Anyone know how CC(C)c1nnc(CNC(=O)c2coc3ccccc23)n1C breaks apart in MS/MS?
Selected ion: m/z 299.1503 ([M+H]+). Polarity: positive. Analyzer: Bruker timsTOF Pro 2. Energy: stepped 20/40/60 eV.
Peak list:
mz,intensity,formula
84.081,35,
89.039,241,C7H5+
110.071,42,C5H8N3+
111.079,48,
117.034,50,C8H5O+
126.103,107,C6H12N3+
138.103,192,C7H12N3+
145.029,999,C9H5O2+
299.151,854,C16H19N4O2+
